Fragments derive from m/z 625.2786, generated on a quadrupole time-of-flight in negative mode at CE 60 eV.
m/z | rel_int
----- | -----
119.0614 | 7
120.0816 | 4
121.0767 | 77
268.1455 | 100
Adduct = [2M-H]-
Formula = C17H19N3O3
Smiles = CC(C(=O)O)c1cccc(NC(=O)c2cnn3c2CCCC3)c1
Name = 2-(3-{4H,5H,6H,7H-pyrazolo[1,5-a]pyridine-3-amido}phenyl)propanoic acid
